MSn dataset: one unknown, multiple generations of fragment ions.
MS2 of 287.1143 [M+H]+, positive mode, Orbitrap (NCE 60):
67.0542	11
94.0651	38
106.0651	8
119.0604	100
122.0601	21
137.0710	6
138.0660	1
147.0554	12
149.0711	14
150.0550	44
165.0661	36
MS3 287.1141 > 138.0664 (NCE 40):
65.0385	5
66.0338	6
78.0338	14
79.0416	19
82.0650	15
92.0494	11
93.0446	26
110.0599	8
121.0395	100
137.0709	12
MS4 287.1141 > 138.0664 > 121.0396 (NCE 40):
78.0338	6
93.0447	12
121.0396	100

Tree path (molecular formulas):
C14H15N4O3+ -(C8H7NO2)-> C6H8N3O+ -(H3N)-> C6H5N2O+
- Candidate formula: C14H14N4O3
- What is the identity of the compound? Pyridoxal isonicotinoyl hydrazone
- Compound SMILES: Cc1ncc(CO)c(C=NNC(=O)c2ccncc2)c1O
